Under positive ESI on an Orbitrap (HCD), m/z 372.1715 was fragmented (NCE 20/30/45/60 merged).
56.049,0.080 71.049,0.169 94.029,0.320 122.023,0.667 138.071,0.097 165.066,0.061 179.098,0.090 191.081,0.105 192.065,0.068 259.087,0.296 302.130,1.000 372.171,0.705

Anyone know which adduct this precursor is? [M+H]+
Which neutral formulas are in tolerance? C20H22FN3O3 (-0.8 ppm), C16H26F4NO2P (+1.3 ppm), C15H31ClFN3S2 (+2.8 ppm); 35 CHNOPSFCl formulas within 5 ppm
Anyone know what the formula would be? C20H22FN3O3
Exercise: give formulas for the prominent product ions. 302.130 C16H17FN3O2+, 122.023 C6H4NO2+, 94.029 C5H4NO+
What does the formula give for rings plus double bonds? 11
What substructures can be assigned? amide, aniline nitrogen, benzene ring, pyridine, piperazine, aryl fluoride
Structure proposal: O=C(c1ccnc(OC2CCOC2)c1)N1CCN(c2ccc(F)cc2)CC1
